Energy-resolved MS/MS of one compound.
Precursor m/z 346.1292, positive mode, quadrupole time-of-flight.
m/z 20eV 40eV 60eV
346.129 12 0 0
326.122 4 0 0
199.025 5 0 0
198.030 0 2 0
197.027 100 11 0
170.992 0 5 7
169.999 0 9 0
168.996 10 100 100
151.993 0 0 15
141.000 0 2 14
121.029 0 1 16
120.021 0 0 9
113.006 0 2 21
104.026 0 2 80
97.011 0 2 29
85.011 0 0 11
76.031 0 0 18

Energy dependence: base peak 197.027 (C9H9O3S+) at low CE -> 168.996 (C7H5O3S+) at high CE.
{"adduct": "[M+H]+", "fragments": "197.027 C9H9O3S+, 168.996 C7H5O3S+, 151.993 C7H4O2S+, 141.000 C6H5O2S+, 113.006 C5H5OS+, 104.026 C7H4O+, 97.011 C5H5S+, 76.031 C6H4+", "formula": "C16H21F2NO3S", "smiles": "CCS(=O)(=O)c1ccccc1C(=O)N(C)C1CCC(F)(F)CC1"}
